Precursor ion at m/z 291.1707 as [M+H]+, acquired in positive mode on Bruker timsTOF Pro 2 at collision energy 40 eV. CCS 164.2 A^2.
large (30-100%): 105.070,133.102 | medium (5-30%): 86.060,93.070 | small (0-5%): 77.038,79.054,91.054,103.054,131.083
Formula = C16H22N2O3
Fragments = 133.102 C10H13+; 131.083 C5H11N2O2+; 93.070 C7H9+; 86.060 C4H8NO+
Smiles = Cc1ccc(C(C)(C)C(=O)N2CCOC(C(N)=O)C2)cc1
